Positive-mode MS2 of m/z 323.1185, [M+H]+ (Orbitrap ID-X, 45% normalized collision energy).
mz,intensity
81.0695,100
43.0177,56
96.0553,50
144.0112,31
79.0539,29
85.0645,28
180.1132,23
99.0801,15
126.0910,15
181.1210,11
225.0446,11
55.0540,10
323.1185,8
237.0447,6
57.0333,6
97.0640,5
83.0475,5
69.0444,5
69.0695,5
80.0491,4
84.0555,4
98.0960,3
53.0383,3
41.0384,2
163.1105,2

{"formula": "C14H18N4O3S", "fragments": "180.1132 C9H14N3O+; 144.0112 C5H6NO2S+; 99.0801 C6H11O+; 96.0553 C4H6N3+; 85.0645 C5H9O+; 81.0695 C6H9+; 79.0539 C6H7+; 43.0177 C2H3O+", "smiles": "O=S(=O)(Nc1cnn(CC2CCCCO2)c1)c1cccnc1"}
